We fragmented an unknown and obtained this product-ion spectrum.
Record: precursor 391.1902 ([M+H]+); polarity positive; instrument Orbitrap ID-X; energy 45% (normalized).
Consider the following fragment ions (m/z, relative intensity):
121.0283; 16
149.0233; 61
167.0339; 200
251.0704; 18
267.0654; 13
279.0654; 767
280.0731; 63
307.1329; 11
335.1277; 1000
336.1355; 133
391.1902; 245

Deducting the [M+H]+ adduct from the precursor gives 391.1902 - 1.0073 = 390.1829 Da.
Only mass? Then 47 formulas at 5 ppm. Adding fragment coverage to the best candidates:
C23H28F2OS +0.1 ppm, 99%
C25H26O4 -0.5 ppm, 100%
C15H24F2N6O4 +0.5 ppm, 97%
C16H28FN4O4P -0.8 ppm, 91%
C18H26N6O2S -2.2 ppm, 89%
Fragment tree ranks C25H26O4 first (-0.5 ppm, RDBE 13).
Observed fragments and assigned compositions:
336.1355 C21H20O4+, loss of C4H7
335.1277 C21H19O4+, loss of butene (C4H8)
280.0731 C17H12O4+, loss of C8H15
279.0654 C17H11O4+, loss of C8H16
The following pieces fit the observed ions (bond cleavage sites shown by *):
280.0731 *Cc1cc(-c2cc(=O)c3cc(C*)c(O)cc3o2)ccc1O
279.0654 *Cc1cc(-c2cc(=O)c3cc(C*)c(O)cc3o2)ccc1O
Annotated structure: Licoflavone B (C25H26O4), CC(C)=CCc1cc(-c2cc(=O)c3cc(CC=C(C)C)c(O)cc3o2)ccc1O
Biosynthetic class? Shikimates and Phenylpropanoids > Flavonoids
